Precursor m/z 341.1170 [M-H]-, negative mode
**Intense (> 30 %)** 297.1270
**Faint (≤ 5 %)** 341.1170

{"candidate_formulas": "C18H27ClS2 (0.0 ppm), C15H22N2O5S (-1.9 ppm), C10H21Cl2FN8 (-2.2 ppm), C13H19ClF4N4 (+2.5 ppm), C14H28FO2PS2 (-2.8 ppm); 36 CHNOPSFCl formulas within 5 ppm", "formula": "C15H22N2O5S", "fragments": "297.1270 C14H21N2O3S-", "neutral_losses": "CO2 (carbon dioxide) to 297.1270", "smiles": "COc1ccc(C(=O)O)c(S(=O)(=O)NCC2CC(N(C)C)C2)c1", "instrument": "Orbitrap ID-X", "collision_energy": "NCE 20"}
